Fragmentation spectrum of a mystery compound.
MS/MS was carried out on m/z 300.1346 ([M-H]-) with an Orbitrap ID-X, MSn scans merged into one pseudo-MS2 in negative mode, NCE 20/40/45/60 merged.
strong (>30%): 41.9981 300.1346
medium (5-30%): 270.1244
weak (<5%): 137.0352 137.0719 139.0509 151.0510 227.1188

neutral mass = 301.1426
precursor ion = C16H18N3O3-
fragments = 270.1244 C15H16N3O2-; 41.9981 CNO-
neutral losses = CH2O (formaldehyde) to 270.1244
diagnostic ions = 41.9981 = cyanate
formula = C16H19N3O3
rdbe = 9
groups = alcohol, tertiary amine, benzene ring, pyrrolidine, pyrimidine
smiles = O=c1cc(C2CCN(CC(O)c3ccccc3)C2)[nH]c(=O)[nH]1
